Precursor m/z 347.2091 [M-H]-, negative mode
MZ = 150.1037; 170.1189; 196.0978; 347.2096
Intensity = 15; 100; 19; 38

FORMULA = C18H28N4O3
SMILES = CC(C)Cc1ncc(NC(=O)NC(C)C2CC(C(=O)O)C2(C)C)cn1
INSTRUMENT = Bruker timsTOF Pro 2
COLLISION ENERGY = 20 eV
CCS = 195.3
